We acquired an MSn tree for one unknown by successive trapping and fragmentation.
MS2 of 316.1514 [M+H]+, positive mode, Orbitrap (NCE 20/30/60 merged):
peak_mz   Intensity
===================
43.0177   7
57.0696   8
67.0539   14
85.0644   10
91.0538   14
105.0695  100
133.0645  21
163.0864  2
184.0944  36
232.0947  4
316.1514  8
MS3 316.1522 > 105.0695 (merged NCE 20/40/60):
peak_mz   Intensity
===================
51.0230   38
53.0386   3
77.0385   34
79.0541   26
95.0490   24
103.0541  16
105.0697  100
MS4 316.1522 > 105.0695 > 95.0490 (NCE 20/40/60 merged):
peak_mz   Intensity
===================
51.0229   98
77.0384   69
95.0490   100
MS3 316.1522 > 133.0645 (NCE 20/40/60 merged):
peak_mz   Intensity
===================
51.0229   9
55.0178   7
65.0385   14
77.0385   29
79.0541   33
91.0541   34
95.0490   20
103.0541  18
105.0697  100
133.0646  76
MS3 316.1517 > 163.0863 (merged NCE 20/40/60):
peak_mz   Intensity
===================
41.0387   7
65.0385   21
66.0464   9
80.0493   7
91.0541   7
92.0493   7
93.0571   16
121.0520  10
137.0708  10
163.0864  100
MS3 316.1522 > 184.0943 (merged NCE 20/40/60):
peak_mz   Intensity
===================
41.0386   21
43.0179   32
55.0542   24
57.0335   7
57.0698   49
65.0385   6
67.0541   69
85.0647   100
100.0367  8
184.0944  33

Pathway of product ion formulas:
C16H21F3NO2+ -(C8H12F3NO2)-> C8H9+
C16H21F3NO2+ -(C7H12F3NO)-> C9H9O+
C16H21F3NO2+ -(C9H8O)-> C7H13F3NO+
- What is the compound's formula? C16H20F3NO2
- Please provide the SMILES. O=C(CCc1ccccc1)N(CC(F)(F)F)C1CCOCC1
